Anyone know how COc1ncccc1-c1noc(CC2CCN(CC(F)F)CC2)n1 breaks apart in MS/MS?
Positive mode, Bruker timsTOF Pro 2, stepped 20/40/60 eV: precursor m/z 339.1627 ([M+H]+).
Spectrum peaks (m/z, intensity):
<pre>
80.050;4 [C5H6N+]
83.049;10
92.032;6 [C3H4F2N+]
94.046;2 [C3H6F2N+]
94.065;2 [C6H8N+]
95.073;3
106.065;3 [C7H8N+]
118.045;2 [C5H6F2N+]
126.072;5 [C7H9FN+]
135.043;8
144.062;5
146.078;100 [C7H10F2N+]
150.067;17
190.104;26
339.163;57 [C16H21F2N4O2+]
</pre>
CCS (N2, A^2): 168.7
